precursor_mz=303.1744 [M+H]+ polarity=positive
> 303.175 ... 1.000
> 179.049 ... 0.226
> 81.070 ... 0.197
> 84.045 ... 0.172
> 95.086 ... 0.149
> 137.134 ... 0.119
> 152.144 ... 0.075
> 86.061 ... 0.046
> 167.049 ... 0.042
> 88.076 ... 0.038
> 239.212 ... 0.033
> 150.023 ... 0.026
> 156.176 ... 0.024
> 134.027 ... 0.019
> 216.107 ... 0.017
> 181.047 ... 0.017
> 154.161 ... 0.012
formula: C14H26N2O3S
precursor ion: C14H27N2O3S+
smiles: O=S(=O)(N1CCOCC1)N1CCCC1C1CCCCC1
name: 4-[(2-cyclohexylpyrrolidin-1-yl)sulfonyl]morpholine
instrument: Bruker timsTOF Pro 2
collision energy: 20 eV
ccs: 166.6
